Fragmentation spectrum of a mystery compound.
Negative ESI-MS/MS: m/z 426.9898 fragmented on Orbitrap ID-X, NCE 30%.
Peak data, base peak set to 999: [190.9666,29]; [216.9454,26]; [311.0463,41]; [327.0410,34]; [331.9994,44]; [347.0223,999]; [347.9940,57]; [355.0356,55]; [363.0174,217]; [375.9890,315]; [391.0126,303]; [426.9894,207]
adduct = [M-H]-
formula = C19H15Cl3O5
name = Ustin
smiles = CC=C(C)c1c(Cl)c(O)c(C)c2c1Oc1c(Cl)c(O)c(Cl)c(C)c1C(=O)O2
